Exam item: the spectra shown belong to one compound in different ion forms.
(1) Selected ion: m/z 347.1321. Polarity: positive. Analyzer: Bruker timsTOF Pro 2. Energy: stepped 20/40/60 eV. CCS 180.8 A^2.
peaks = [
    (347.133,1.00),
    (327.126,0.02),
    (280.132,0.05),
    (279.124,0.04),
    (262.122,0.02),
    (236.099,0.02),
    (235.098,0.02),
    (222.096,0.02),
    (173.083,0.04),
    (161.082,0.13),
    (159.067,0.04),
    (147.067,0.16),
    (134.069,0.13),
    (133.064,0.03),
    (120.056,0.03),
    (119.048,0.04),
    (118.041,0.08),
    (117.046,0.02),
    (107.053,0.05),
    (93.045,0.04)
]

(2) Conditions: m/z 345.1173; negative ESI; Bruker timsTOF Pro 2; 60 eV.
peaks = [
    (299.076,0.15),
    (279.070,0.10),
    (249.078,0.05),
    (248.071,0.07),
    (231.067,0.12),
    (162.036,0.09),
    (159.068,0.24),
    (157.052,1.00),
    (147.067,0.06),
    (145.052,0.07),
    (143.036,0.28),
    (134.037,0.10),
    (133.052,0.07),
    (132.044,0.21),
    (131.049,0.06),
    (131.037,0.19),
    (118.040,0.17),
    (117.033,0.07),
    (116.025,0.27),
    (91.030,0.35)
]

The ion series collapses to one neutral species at 346.1248 from 347.1321 as [M+H]+, 346.1246 from 345.1173 as [M-H]-.
Question: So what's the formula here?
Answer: C17H16F2N4O2
Question: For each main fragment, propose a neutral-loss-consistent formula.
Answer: from the [M-H]- precursor, 159.068 C8H7N4-, 157.052 C8H5N4-, 143.036 C7H3N4-, 118.040 C6H4N3-, 116.025 C6H2N3-
Question: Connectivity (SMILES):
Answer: FC(F)Oc1ccc(C2CN(c3ncnc4[nH]ccc34)CCO2)cc1
Question: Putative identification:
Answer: 2-[4-(difluoromethoxy)phenyl]-4-{7H-pyrrolo[2,3-d]pyrimidin-4-yl}morpholine
